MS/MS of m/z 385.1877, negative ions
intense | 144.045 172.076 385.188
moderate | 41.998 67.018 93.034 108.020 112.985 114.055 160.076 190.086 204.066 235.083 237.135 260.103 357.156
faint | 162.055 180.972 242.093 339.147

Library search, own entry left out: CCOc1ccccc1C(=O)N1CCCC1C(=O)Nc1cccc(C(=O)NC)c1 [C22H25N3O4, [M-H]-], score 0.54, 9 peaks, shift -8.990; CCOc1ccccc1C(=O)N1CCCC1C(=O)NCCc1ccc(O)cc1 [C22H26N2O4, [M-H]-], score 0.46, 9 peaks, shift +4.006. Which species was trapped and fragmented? [M-H]-. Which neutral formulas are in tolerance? C20H26N4O4 (-1.1 ppm), C19H30O8 (+2.4 ppm), C14H35N4O2PS2 (+2.8 ppm); 37 CHNOPSFCl formulas within 5 ppm. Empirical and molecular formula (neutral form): C20H26N4O4. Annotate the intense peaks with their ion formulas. 357.156 C18H21N4O4-, 237.135 C11H17N4O2-, 172.076 C11H10NO-, 144.045 C9H6NO-, 108.020 C4H2N3O-. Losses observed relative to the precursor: C2H4 (ethylene) to 357.156. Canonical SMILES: CCOc1ccccc1C(=O)N1CCCC1C(=O)Nc1cnn(CCOC)c1. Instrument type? Orbitrap ID-X. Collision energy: NCE 20/30/60 merged.
